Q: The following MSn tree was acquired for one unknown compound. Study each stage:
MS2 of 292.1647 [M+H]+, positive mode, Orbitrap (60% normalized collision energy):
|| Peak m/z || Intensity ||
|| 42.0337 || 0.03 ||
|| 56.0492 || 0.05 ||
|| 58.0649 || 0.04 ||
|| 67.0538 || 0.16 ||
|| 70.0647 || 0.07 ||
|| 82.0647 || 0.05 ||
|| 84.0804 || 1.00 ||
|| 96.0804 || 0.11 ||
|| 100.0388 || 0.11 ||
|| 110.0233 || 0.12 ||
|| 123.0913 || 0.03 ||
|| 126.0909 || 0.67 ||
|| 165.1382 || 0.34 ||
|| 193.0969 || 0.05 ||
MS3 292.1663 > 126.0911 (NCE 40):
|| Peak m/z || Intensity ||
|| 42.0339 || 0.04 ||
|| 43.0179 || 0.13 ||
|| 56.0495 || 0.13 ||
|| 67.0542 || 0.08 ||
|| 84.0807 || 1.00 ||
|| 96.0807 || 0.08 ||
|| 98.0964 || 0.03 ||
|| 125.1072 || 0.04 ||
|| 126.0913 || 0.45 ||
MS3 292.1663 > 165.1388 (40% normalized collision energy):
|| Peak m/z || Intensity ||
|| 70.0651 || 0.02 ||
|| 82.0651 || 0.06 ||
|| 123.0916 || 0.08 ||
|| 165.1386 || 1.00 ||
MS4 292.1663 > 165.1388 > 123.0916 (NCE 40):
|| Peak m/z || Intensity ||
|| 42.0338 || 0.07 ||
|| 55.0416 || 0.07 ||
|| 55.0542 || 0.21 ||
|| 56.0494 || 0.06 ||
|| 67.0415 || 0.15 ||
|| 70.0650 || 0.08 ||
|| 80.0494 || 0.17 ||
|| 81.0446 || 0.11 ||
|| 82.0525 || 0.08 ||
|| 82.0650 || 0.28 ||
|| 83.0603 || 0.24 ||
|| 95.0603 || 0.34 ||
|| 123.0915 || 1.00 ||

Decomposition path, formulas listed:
C15H22N3O3+ -(C8H10N2O2)-> C7H12NO+
C15H22N3O3+ -(C5H5NO3)-> C10H17N2+ -(C3H6)-> C7H11N2+
- What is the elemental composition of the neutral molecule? C15H21N3O3
- Structure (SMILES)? CC(=O)N(CC1CCCN1C(=O)Cc1ccon1)C1CC1
